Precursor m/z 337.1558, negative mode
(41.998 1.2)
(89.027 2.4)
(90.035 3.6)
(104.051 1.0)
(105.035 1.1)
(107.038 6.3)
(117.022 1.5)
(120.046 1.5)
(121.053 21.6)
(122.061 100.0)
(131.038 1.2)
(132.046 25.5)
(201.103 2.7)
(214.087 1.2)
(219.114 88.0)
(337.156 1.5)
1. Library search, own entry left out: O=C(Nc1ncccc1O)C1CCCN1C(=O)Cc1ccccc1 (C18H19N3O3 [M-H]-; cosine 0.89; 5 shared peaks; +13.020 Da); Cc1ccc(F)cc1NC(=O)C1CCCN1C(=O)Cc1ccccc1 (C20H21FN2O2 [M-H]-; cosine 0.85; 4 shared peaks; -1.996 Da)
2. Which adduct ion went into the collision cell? [M-H]-
3. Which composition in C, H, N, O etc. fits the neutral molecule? C20H22N2O3
4. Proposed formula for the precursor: C20H21N2O3-
5. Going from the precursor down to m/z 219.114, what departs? C8H6O
6. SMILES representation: Cc1ccc(NC(=O)C2CCCN2C(=O)Cc2ccccc2)c(O)c1
7. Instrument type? Orbitrap ID-X, MSn scans merged into one pseudo-MS2
8. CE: merged NCE 20/30/40/60
